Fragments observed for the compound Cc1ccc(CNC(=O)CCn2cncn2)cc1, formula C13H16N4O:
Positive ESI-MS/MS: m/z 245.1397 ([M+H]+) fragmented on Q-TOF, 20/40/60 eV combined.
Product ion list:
strong (>30%): 105.070 [C8H9+]
medium (5-30%): 77.039 [C6H5+] 79.055 [C6H7+] 103.055 [C8H7+] 176.108 [C11H14NO+] 245.140 [C13H17N4O+]
CCS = 154.2
